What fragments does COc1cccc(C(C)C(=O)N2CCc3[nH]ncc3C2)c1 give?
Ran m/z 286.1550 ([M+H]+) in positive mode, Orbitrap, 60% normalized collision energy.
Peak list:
135.080 999 C9H11O+
105.070 897 C8H9+
95.060 767 C5H7N2+
80.049 716 C5H6N+
124.087 335 C6H10N3+
107.060 287 C6H7N2+
79.054 286 C6H7+
103.054 229 C8H7+
